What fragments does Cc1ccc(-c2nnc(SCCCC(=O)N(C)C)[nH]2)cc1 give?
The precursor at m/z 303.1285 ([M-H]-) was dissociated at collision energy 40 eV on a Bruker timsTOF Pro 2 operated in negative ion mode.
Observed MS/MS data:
190.0442:100[C9H8N3S-] 158.0720:24[C9H8N3-] 161.0298:16 189.0361:15 116.0499:6
